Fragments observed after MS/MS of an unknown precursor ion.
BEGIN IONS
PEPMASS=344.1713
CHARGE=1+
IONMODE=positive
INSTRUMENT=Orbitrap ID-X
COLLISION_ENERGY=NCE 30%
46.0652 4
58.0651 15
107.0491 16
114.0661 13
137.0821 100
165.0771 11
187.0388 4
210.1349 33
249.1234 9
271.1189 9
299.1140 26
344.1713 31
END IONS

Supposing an [M+H]+ ion, M works out to 344.1713 - 1.0073 = 343.1640 Da.
Candidates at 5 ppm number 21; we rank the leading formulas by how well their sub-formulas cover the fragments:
C17H21N5O3 -1.2 ppm, 100%
C12H22ClN9O +1.3 ppm, 100%
C11H22N9O2P +1.8 ppm, 100%
Equal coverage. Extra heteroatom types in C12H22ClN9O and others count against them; C17H21N5O3 stands (-1.2 ppm, RDBE 10).
Interpretation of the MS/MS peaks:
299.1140 C15H15N4O3+, loss of dimethylamine or ethylamine (C2H7N)
210.1349 C9H16N5O+, loss of C8H6O2
137.0821 C6H9N4+, loss of C11H13NO3
107.0491 C7H7O+, loss of C10H15N5O2
58.0651 C3H8N+, loss of C14H14N4O3
Product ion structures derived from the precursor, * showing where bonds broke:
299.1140 *C(=O)C1Cn2c(C)nnc2CN1C(=O)Cc1cccc(O)c1
210.1349 *N1Cc2nnc(C)n2CC1C(=O)N(C)C
137.0821 *C1Cn2c(C)nnc2CN1*
107.0491 *Cc1cccc(O)c1
It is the C17H21N5O3 compound drawn as Cc1nnc2n1CC(C(=O)N(C)C)N(C(=O)Cc1cccc(O)c1)C2.
